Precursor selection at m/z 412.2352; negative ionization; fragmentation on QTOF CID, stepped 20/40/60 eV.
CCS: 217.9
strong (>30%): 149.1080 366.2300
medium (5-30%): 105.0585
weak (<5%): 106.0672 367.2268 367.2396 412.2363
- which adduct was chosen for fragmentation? [M+HCOO]-
- Formula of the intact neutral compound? C21H29N5O
- Can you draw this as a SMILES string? CN(C)Cc1cccc(NC(=O)NC2CCN(Cc3ccccn3)CC2)c1
- Name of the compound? 3-{3-[(dimethylamino)methyl]phenyl}-1-{1-[(pyridin-2-yl)methyl]piperidin-4-yl}urea
